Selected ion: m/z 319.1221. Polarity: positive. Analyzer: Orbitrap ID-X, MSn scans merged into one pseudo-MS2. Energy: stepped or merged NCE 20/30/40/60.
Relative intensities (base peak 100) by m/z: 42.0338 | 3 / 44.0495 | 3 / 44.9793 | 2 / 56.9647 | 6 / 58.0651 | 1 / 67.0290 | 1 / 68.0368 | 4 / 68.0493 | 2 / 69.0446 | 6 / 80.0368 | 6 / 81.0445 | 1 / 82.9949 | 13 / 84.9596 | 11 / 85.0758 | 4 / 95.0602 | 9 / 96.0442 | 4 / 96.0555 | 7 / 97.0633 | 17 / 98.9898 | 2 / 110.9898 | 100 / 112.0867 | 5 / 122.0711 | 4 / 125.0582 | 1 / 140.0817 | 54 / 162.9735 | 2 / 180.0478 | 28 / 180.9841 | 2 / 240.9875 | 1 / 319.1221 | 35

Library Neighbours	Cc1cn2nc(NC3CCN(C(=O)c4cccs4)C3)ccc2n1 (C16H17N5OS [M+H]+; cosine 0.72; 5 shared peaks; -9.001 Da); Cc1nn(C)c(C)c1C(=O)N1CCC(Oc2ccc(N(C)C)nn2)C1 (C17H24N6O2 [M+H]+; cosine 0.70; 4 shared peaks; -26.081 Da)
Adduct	[M+H]+
Formula	C15H18N4O2S
Fragments	180.0478 C9H10NOS+, 140.0817 C6H10N3O+, 110.9898 C5H3OS+, 97.0633 C4H7N3+, 96.0555 C4H6N3+, 95.0602 C5H7N2+, 82.9949 C4H3S+, 69.0446 C3H5N2+
Groups	amide, pyrrolidine, thiophene
Smiles	c1ncc(OC2CCN(C(=O)c3cccs3)C2)nc1N(C)C
